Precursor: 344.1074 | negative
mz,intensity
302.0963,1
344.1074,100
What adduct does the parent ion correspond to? [M-H]-. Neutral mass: 345.1147. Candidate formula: C17H19N3O3S. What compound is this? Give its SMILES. CCC(CC)C(=O)Nc1nc(-c2ccc3c(c2)NC(=O)CO3)cs1. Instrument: Orbitrap ID-X. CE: 20% (normalized).
